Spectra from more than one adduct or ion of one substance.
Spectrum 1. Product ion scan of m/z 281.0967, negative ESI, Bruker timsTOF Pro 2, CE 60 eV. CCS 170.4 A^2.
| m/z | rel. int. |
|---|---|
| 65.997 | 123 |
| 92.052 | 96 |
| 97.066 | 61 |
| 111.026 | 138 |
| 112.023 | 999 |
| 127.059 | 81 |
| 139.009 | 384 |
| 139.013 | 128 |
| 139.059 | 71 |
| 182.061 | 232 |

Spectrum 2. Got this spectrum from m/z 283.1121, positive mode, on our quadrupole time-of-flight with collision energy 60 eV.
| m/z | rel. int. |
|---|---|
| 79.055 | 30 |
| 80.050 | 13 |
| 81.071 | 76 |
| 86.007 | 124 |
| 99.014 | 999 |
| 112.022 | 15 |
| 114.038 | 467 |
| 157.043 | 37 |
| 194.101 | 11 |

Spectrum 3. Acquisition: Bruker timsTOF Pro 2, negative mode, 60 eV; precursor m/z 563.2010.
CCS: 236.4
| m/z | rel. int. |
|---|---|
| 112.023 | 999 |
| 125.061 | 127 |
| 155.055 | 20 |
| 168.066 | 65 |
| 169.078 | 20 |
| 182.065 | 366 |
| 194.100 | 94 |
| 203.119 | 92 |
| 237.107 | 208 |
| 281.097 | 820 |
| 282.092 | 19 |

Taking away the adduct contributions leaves 282.1040 from 281.0967 as [M-H]-, 282.1048 from 283.1121 as [M+H]+, 282.1041 from 563.2010 as [2M-H]-.
Best-fit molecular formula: C13H18N2O3S
Assign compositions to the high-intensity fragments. from the [M-H]- precursor, 139.009 C6H5NOS-; 112.023 C5H6NS-; 97.066 C6H9O-; 92.052 C6H6N-; 65.997 C3NO-
Resolved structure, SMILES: C(C)c1ncc(C(=O)NC2(C(=O)O)CCCCC2)s1
